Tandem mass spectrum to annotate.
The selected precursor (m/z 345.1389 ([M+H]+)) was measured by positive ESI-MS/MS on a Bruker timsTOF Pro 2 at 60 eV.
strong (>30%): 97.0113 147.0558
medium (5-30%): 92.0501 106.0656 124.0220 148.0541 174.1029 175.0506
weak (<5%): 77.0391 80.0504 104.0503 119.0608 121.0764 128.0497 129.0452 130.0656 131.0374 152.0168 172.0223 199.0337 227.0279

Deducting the [M+H]+ adduct from the precursor gives 345.1389 - 1.0073 = 344.1316 Da.
73 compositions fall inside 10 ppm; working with C17H20N4O2S (+2.7 ppm; RDBE 10).
Observed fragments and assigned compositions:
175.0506 C9H7N2O2+, loss of C8H14N2S
174.1029 C10H12N3+, loss of C7H9NO2S
147.0558 C8H7N2O+, loss of C9H14N2OS
124.0220 C6H6NS+, loss of C11H15N3O2
106.0656 C7H8N+, loss of C10H13N3O2S
Each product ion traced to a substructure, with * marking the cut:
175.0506 *Cc1ccc(C(N)=O)cc1NC(*)=O
147.0558 *Cc1ccc(C(N)=O)cc1N*
124.0220 *c1scnc1C1CC1
Spectrum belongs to N-{5-carbamoyl-2-[(dimethylamino)methyl]phenyl}-4-cyclopropyl-1,3-thiazole-5-carboxamide (C17H20N4O2S); structure given as CN(C)Cc1ccc(C(N)=O)cc1NC(=O)c1scnc1C1CC1.
